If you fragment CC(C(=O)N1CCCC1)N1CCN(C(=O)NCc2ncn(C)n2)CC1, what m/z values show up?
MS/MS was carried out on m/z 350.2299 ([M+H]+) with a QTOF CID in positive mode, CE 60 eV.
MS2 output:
70.030: 2 "C3H4NO+" / 70.066: 5 "C4H8N+" / 83.062: 3 "C4H7N2+" / 84.069: 7 "C4H8N2+" / 84.082: 22 "C5H10N+" / 96.056: 44 "C4H6N3+" / 98.085: 6 "C5H10N2+" / 98.097: 10 "C6H12N+" / 111.092: 3 "C6H11N2+" / 113.108: 100 "C6H13N2+" / 139.062: 5 "C5H7N4O+" / 139.087: 20 "C7H11N2O+"
